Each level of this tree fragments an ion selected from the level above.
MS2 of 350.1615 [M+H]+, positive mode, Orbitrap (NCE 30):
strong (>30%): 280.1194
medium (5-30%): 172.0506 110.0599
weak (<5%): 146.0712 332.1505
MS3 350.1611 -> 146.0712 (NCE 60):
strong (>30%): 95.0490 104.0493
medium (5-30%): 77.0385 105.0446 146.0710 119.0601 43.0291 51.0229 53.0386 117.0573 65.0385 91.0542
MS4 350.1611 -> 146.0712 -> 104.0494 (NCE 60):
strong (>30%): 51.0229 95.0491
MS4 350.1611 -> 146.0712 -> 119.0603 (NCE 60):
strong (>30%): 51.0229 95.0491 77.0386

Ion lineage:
C19H20N5O2+ -(C11H12N2O2)-> C8H8N3+ -(CH2N2)-> C7H6N+
C19H20N5O2+ -(C11H12N2O2)-> C8H8N3+ -(CHN)-> C7H7N2+
Q: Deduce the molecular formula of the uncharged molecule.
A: C19H19N5O2
Q: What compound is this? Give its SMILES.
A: CC(C)C(=O)Nc1cccc(NC(=O)c2cccc(-c3ncn[nH]3)c2)c1
